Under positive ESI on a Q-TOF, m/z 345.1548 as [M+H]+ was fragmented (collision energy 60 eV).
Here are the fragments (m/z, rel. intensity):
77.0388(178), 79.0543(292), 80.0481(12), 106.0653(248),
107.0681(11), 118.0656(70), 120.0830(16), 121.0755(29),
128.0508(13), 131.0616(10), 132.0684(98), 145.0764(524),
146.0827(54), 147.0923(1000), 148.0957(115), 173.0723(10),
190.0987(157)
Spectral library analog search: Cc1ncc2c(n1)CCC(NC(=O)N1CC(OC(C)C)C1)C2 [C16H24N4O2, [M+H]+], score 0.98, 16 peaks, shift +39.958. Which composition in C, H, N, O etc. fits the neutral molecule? C15H19F3N4O2. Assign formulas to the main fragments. 145.0764 C9H9N2+; 132.0684 C8H8N2+; 118.0656 C8H8N+; 106.0653 C7H8N+. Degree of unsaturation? 7. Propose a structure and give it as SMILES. C(F)(F)(F)C1(OC)CN(C(=O)NC2CCc3nc(C)ncc3C2)C1.
